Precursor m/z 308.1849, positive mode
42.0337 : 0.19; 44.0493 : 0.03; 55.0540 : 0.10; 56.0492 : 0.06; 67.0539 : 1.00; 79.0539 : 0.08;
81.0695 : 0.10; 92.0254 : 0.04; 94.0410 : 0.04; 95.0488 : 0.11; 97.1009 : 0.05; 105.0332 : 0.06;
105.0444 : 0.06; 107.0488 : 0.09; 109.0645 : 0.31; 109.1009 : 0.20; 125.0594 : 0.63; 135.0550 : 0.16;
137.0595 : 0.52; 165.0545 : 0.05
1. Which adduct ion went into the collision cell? [M+H]+
2. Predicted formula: C17H25NO4
3. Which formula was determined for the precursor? C17H26NO4+
4. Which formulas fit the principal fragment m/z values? 137.0595 C8H9O2+; 125.0594 C7H9O2+; 67.0539 C5H7+
5. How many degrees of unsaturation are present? 6
6. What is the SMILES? c1(OCC(=O)NCC(O)C2CCCCC2)cccc(OC)c1
7. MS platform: Orbitrap ID-X
8. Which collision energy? 60% (normalized)
